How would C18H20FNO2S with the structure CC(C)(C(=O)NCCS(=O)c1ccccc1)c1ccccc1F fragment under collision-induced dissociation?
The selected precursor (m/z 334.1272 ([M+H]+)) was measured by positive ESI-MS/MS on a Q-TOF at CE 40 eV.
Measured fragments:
strong (>30%): 109.0452 137.0765 208.1138
medium (5-30%): 72.0446 193.0902
weak (<5%): 112.0763
